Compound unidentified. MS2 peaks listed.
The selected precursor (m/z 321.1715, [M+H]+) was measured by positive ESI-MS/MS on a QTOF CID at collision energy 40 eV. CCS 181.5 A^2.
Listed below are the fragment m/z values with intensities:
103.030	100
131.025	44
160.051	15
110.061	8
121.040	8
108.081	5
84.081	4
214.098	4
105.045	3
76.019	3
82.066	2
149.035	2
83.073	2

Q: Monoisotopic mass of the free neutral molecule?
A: 320.1637
Q: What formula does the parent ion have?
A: C19H21N4O+
Q: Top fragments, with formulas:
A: 160.051 C8H6N3O+; 131.025 C7H3N2O+; 121.040 C6H5N2O+; 110.061 C6H8NO+; 103.030 C6H3N2+
Q: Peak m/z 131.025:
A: C7H3N2O+
Q: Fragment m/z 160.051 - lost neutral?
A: C11H15N
Q: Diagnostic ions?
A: 84.081 = tetrahydropyridinium (piperidine type)
Q: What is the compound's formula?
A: C19H20N4O
Q: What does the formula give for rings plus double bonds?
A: 12
Q: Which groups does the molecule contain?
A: amide, aniline nitrogen, nitrile, benzene ring, pyridine, piperidine
Q: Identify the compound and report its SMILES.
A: C(=O)(c1cc(C#N)ccn1)N1CCC(Nc2cccc(C)c2)CC1
